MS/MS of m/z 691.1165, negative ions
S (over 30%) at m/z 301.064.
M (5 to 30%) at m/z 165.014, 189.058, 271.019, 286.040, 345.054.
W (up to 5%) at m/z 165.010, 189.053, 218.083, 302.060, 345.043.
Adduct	[2M-H]-
Formula	C16H14N2O5S
Fragments	271.019 C13H7N2O3S-
Smiles	COc1cccc2c1OCC(C(=O)NCc1nc(C(=O)O)cs1)=C2
Instrument	Bruker timsTOF Pro 2
Collision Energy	40 eV
Ccs	265.1
